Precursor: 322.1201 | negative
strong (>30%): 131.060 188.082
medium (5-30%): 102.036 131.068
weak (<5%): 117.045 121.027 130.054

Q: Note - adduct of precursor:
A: [M-H]-
Q: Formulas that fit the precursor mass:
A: C18H17N3O3 (+1.2 ppm), C11H23ClN5O2P (-1.3 ppm), C7H20ClF2N7O3 (-3.2 ppm), C12H19F2N3O5 (-5.9 ppm); 42 CHNOPSFCl formulas within 10 ppm
Q: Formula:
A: C18H17N3O3
Q: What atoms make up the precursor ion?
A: C18H16N3O3-
Q: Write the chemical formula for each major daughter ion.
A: 188.082 C10H10N3O-, 131.060 C8H7N2-, 130.054 C8H6N2-, 102.036 C7H4N-
Q: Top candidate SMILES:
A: CN(Cc1ccc(C(=O)O)cc1)C(=O)Cn1ncc2ccccc21
Q: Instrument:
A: Bruker timsTOF Pro 2
Q: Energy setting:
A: 40 eV
Q: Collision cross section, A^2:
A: 185.9
